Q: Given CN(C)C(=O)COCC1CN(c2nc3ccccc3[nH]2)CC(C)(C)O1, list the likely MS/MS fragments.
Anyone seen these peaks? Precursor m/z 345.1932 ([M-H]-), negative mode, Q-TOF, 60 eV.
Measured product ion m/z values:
-----
116.037 (3%)
117.045 (38%)
130.053 (3%)
131.050 (100%)
132.056 (78%)
133.042 (6%)
142.041 (52%)
144.057 (67%)
146.072 (3%)
156.057 (6%)
157.077 (5%)
158.073 (13%)
168.057 (31%)
170.073 (11%)
182.073 (36%)
184.088 (14%)
186.104 (14%)
196.088 (3%)
208.088 (7%)
209.097 (5%)
-----
